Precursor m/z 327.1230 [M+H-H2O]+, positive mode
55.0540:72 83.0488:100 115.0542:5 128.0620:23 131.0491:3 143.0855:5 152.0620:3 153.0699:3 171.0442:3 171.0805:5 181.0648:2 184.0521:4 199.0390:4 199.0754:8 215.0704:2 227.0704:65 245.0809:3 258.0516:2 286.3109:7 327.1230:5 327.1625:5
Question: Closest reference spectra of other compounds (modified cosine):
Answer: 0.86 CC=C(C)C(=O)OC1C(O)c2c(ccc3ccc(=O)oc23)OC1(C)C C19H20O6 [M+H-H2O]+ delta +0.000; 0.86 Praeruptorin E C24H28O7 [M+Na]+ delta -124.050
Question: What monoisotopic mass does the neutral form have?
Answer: 344.1260
Question: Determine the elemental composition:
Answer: C19H20O6
Question: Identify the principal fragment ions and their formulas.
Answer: 227.0704 C14H11O3+, 199.0754 C13H11O2+, 199.0390 C12H7O3+, 184.0521 C12H8O2+, 171.0805 C12H11O+, 115.0542 C9H7+, 83.0488 C5H7O+, 55.0540 C4H7+
Question: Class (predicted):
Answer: Phenylpropanoids and polyketides > Coumarins and derivatives > Pyranocoumarins
Question: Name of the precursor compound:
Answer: Qianhucoumarin A
Question: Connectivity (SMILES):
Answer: CC=C(C)C(=O)OC1c2c(ccc3ccc(=O)oc23)OC(C)(C)C1O
Question: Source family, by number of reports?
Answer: Apiaceae
Question: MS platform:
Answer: Orbitrap ID-X, MSn scans merged into one pseudo-MS2
Question: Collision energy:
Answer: merged NCE 20/30/40/60
